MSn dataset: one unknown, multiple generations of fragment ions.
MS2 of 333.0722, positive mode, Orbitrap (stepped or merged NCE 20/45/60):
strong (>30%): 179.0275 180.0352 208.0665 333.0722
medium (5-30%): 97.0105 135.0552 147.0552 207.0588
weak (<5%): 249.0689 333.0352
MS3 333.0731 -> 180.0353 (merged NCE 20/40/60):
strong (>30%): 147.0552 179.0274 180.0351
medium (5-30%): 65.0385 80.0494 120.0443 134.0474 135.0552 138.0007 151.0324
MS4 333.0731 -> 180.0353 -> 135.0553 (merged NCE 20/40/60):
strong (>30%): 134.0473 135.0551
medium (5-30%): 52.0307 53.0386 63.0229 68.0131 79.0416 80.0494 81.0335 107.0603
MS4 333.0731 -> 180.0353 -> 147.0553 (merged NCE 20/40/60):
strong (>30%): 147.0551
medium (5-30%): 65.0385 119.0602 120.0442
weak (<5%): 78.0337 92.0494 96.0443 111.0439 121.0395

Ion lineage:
C16H17N2O2S2+ -(C8H9OS)-> C8H8N2OS+ -(CHS)-> C7H7N2O+
C16H17N2O2S2+ -(C8H9OS)-> C8H8N2OS+ -(HS)-> C8H7N2O+
1. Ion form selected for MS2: [M+H]+
2. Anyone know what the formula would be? C16H16N2O2S2
3. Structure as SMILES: CCOc1ccc2c(c1)nc(SCC(=O)c1cccs1)n2C
